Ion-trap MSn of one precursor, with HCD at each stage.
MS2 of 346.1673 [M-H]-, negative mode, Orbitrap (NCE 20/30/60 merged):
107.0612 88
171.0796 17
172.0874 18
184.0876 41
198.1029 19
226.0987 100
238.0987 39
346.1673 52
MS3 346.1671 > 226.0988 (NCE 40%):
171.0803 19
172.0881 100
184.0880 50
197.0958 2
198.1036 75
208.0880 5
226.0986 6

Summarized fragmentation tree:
C20H20N5O- -(C7H8N2)-> C13H12N3O-
Deduce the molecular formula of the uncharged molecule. C20H21N5O
Which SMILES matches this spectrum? c1ccc(-c2nnc3n2CC(C(=O)Nc2cc(C)ccn2)CC3)cc1C
